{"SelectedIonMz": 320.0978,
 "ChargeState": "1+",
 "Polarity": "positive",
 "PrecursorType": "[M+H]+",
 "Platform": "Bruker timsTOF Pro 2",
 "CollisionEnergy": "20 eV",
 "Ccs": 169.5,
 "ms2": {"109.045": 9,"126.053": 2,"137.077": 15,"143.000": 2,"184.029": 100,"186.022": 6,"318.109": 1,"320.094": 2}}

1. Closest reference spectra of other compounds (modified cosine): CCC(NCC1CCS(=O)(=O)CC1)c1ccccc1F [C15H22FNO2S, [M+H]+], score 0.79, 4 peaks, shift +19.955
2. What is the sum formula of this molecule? C14H14FN5OS
3. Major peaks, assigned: 184.029 C5H6N5OS+; 137.077 C9H10F+; 109.045 C7H6F+
4. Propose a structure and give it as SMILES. CCC(Sc1nnc2nc(O)c(C)nn12)c1ccc(F)cc1
